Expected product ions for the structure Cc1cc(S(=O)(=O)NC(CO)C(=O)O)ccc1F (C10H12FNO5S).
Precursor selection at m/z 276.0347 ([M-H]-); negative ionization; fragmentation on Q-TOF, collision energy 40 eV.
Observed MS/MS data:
M/Z:
109.0462, 124.0561, 125.0399, 173.0079, 188.0190, 214.0350
relative abundance:
1000, 40, 34, 568, 121, 48
Collision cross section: 156.1
